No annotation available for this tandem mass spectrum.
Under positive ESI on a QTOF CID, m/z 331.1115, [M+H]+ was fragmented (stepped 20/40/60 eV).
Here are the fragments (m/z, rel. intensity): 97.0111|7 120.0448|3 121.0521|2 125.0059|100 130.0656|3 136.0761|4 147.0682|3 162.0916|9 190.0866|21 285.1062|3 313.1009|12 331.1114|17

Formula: C17H18N2O3S
Smiles: O=C1C(NC(=O)c2cc(C)cs2)CCN1c1ccccc1OC
